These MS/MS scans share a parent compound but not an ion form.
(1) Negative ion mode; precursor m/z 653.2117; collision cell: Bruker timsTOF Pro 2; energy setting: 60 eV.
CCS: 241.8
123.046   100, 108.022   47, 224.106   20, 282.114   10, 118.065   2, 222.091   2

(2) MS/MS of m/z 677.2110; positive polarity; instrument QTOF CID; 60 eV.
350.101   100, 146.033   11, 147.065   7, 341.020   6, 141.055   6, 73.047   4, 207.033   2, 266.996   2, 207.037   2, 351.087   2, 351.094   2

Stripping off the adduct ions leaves 327.1095 from 653.2117 as [2M-H]-; 327.1109 from 677.2110 as [2M+Na]+.
Formula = C18H17NO5
Fragments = from the [2M-H]- precursor, 282.114 C17H16NO3-; 224.106 C15H14NO-; 123.046 C7H7O2-; 108.022 C6H4O2-
Smiles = COc1ccccc1OCC(=O)N1CC(C(=O)O)c2ccccc21
